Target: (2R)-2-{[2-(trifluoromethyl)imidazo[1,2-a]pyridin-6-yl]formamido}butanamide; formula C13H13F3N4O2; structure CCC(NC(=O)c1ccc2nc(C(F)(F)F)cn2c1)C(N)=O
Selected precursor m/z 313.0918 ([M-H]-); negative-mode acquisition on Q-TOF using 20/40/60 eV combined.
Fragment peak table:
270.086 100
185.034 46
313.092 37
127.052 33
88.001 11
227.081 11
165.026 3
98.004 2
CCS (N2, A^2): 169.0
